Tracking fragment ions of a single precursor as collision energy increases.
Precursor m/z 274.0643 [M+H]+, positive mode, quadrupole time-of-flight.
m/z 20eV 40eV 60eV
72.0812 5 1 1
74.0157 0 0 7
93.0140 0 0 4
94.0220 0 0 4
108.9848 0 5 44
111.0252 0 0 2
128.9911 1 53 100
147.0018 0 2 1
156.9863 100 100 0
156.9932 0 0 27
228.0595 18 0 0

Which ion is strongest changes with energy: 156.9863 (C7H3ClFO+) at the low end, 128.9911 (C6H3ClF+) at the high end.
Based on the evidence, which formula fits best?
C12H13ClFNO3
Annotation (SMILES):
CCC(C(=O)O)N(C)C(=O)c1ccc(Cl)c(F)c1
